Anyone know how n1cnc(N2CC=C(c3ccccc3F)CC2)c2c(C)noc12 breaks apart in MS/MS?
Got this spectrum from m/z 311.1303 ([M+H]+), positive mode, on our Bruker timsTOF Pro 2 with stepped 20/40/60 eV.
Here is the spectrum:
strong (>30%): 107.0245 163.0621 [C7H7N4O+] 280.0889 [C16H11FN3O+] 311.1313 [C17H16FN4O+]
medium (5-30%): 82.0300 93.0450 109.0412 133.0453 [C9H6F+] 136.0509 [C6H6N3O+] 145.0494 146.0534 [C10H7F+] 151.0589 159.0613 [C11H8F+] 161.0759 [C11H10F+] 174.0721 [C11H9FN+] 198.0717 210.0702 225.0833 253.0787 268.0891 [C15H11FN3O+]
